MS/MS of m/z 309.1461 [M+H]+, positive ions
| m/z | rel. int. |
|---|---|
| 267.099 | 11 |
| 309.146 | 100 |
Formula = C16H16N6O
Precursor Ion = C16H17N6O+
Fragments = 267.099 C13H11N6O+
Rdbe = 12
Class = Indoles and derivatives / Hydroxyindoles
Smiles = CC(C)n1nc(-c2cc3cc(O)ccc3[nH]2)c2c(N)ncnc21
Instrument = Orbitrap ID-X
Collision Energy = NCE 20
